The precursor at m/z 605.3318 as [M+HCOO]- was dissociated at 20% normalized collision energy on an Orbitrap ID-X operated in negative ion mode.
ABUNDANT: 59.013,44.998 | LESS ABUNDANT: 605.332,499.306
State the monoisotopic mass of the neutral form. 560.3349
What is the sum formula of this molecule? C32H48O8
Which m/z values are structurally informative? 59.013 = acetate or sugar cross-ring ion
Chemical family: Lipids and lipid-like molecules > Steroids and steroid derivatives
Can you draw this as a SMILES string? CC(=O)OC(C)(C)C=CC(=O)C(C)(O)C1C(O)CC2(C)C3CC=C4C(CC(O)C(O)C4(C)C)C3(C)C(=O)CC12C
Name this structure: CUCURBITACIN Q1
Family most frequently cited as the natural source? Elaeocarpaceae
